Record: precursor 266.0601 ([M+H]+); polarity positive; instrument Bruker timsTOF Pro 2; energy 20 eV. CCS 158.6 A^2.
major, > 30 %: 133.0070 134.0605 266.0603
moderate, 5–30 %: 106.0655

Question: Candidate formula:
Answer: C11H11N3O3S
Question: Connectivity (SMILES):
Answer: O1CCN(S(=O)(=O)c2cn[nH]c2)c2ccccc21
Question: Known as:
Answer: 4-(1H-pyrazole-4-sulfonyl)-3,4-dihydro-2H-1,4-benzoxazine
